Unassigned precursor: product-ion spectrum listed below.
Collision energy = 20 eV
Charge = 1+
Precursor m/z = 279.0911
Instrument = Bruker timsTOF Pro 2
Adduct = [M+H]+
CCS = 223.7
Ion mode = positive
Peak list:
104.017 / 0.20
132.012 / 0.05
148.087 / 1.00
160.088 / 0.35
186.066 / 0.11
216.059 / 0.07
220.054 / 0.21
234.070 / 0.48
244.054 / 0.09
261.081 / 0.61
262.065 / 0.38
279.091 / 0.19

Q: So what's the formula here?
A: C12H14N4O2S
Q: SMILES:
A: Cc1ccc(NC(=O)CSCC(N)=O)c2[nH]ncc12
